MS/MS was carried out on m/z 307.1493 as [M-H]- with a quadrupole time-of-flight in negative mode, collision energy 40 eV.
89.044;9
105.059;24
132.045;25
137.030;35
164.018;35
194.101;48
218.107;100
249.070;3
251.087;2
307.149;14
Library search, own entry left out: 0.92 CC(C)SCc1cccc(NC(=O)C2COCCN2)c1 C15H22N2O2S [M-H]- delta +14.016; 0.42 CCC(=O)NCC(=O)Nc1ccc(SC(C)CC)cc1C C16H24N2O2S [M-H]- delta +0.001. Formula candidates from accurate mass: C16H24N2O2S (+2.4 ppm), C12H24N2O7 (-5.8 ppm), C8H20F4N6O2 (-5.9 ppm), C18H25ClO2 (+7.4 ppm), C17H25O3P (+7.9 ppm); 26 CHNOPSFCl formulas within 10 ppm. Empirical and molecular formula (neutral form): C16H24N2O2S. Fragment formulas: 218.107 C12H14N2O2-, 194.101 C11H16NS-, 164.018 C8H6NOS-, 137.030 C7H7NS-, 132.045 C8H6NO-, 105.059 C7H7N-, 89.044 C4H9S-. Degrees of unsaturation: 6. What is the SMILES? CC(C)(C)SCc1cccc(NC(=O)C2COCCN2)c1.
